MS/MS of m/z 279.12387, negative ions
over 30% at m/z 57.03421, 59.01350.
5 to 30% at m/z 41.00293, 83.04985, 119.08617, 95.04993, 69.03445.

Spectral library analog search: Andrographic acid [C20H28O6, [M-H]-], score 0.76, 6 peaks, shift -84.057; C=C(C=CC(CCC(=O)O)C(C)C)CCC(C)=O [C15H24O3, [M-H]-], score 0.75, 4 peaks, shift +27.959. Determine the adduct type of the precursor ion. [M-H]-. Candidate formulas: C11H16F4N4 (+0.1 ppm), C15H20O5 (+0.3 ppm), C9H21N4O4P (+3.9 ppm); 11 CHNOPSFCl formulas within 5 ppm. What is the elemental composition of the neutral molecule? C15H20O5. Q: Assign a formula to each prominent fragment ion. 59.01350 C2H3O2-, 57.03421 C3H5O-, 41.00293 C2HO-. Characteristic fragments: 59.01350 = acetate or sugar cross-ring ion. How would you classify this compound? Terpene lactones. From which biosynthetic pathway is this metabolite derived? Terpenoids / Sesquiterpenoids / Guaiane sesquiterpenoids. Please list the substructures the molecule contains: lactone, alcohol. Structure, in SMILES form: O1C(=O)C(=C)C2CCC(C)C3(CCC(=O)O3)C(C)(O)C12. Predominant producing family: Asteraceae. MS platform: Orbitrap ID-X. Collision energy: NCE 60%.
